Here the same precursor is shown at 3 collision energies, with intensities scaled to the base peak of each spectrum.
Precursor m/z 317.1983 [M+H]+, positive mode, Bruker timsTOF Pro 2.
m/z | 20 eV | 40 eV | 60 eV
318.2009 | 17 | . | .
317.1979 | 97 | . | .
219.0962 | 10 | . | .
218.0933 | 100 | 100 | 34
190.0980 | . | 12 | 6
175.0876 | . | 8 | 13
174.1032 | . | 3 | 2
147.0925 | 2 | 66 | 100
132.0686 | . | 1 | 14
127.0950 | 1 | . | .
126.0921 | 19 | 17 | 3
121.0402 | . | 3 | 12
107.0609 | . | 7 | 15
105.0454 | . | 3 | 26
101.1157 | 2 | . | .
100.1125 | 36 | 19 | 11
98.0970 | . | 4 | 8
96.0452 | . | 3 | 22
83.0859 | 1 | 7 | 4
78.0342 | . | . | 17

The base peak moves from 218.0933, C11H12N3O2+, at the lowest energy to 147.0925, C9H11N2+, at the highest.
- What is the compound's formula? C17H24N4O2
- Report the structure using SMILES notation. CCC1CCN(C(=O)NC2CCCN(c3cccnc3)C2=O)C1
